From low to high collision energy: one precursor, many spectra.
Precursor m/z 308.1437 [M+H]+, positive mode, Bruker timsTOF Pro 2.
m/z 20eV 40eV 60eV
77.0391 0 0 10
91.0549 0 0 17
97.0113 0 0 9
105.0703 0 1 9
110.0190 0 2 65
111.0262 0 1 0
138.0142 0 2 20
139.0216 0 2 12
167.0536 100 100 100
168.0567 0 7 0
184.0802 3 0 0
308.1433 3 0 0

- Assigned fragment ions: 167.0536 C9H11OS+; 139.0216 C7H7OS+; 110.0190 C6H6S+
- Deduce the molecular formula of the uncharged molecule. C15H21N3O2S
- In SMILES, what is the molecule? CCCc1cc(C(=O)NC(C)(C)c2noc(C)n2)sc1C
- Identified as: 5-methyl-N-[2-(5-methyl-1,2,4-oxadiazol-3-yl)propan-2-yl]-4-propylthiophene-2-carboxamide
